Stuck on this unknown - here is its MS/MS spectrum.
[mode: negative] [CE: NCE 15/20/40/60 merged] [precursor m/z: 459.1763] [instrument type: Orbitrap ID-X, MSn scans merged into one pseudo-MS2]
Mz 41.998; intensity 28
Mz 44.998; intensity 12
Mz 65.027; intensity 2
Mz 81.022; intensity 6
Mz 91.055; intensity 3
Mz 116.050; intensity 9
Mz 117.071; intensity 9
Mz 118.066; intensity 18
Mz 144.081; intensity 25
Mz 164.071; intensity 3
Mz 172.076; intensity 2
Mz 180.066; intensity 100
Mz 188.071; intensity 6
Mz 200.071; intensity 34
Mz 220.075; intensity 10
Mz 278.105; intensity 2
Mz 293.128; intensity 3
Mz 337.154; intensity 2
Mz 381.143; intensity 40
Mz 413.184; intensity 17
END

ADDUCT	[M+HCOO]-
FRAGMENTS	381.143 C21H21N2O5-, 200.071 C12H10NO2-, 180.066 C9H10NO3-
FORMULA	C22H26N2O6
GROUPS	ester, amide, methoxy, benzene ring
SMILES	c1ccc(CC(NC(=O)CCNC(=O)c2ccc(OC)c(OC)c2)C(=O)OC)cc1
